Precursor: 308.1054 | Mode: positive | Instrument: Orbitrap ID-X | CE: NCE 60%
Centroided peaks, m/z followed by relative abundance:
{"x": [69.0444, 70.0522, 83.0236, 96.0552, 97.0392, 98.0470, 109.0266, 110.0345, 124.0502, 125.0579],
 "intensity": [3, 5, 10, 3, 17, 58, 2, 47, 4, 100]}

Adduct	[M+H]+
Neutral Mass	307.0991
Fragments	125.0579 C5H7N3O+, 124.0502 C5H6N3O+, 110.0345 C4H4N3O+, 97.0392 C4H5N2O+, 69.0444 C3H5N2+
Formula	C14H17N3O3S
Groups	methoxy; aniline nitrogen; sulfonamide; benzene ring; pyrimidine
Smiles	c1(C)cc(C)c(S(=O)(=O)Nc2cnc(OC)nc2)c(C)c1
